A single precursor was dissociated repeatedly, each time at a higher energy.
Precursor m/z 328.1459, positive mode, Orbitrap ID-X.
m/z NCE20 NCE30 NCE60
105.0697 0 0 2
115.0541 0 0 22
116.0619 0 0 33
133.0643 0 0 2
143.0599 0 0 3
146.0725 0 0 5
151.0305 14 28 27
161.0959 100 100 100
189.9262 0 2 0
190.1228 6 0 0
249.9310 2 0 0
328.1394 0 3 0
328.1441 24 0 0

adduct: [M+H-H2O]+
formula: C20H24ClNO2
smiles: CC(C)(C)c1ccc(C(=O)NCCC(O)c2cccc(Cl)c2)cc1
name: 4-tert-butyl-N-[3-(3-chlorophenyl)-3-hydroxypropyl]benzamide
